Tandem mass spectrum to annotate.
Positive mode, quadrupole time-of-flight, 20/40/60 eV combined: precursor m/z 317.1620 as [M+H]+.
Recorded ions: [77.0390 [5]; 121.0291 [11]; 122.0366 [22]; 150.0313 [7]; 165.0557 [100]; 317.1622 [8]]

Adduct [M+H]+ -> M = 317.1620 - 1.0073 = 316.1547 Da
Searched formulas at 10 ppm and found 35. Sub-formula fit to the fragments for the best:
C13H21FN4O4 +0.1 ppm, 100%
C14H25N2O4P -1.5 ppm, 100%
C9H20N10OS +1.6 ppm, 100%
C16H20N4O3 +3.7 ppm, 100%
C11H21ClN8O +6.4 ppm, 100%
Equal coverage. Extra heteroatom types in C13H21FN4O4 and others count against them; C16H20N4O3 stands (+3.7 ppm, RDBE 9).
The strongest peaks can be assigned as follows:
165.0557 C9H9O3+, loss of C7H12N4
122.0366 C5H4N3O+, loss of C11H17NO2
121.0291 C7H5O2+, loss of C9H16N4O
77.0390 C6H5+, loss of C10H16N4O3; phenyl
Substructures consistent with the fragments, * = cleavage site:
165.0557 *C(=O)c1cccc(OC)c1OC
Compound: 1-(2,3-dimethoxybenzoyl)-2-(1H-1,2,4-triazol-3-yl)piperidine. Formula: C16H20N4O3. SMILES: C1CCCN(C(=O)c2cccc(OC)c2OC)C1c1nc[nH]n1.
